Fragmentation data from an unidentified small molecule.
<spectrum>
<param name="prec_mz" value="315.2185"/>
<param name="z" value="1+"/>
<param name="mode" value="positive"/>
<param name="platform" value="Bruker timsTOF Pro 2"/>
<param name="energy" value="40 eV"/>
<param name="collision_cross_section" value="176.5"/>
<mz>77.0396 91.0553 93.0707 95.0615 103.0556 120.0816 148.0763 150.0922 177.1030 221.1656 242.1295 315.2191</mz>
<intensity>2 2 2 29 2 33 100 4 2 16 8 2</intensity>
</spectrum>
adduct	[M+H]+
neutral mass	314.2107
precursor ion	C18H27N4O+
fragments	242.1295 C14H16N3O+, 221.1656 C13H21N2O+, 148.0763 C9H10NO+, 120.0816 C8H10N+, 95.0615 C5H7N2+
formula	C18H26N4O
rdbe	8
groups	amide; pyridine; pyrazole
smiles	Cc1cc(C)c(C(=O)N(Cc2cnn(C)c2)CC(C)C)c(C)n1
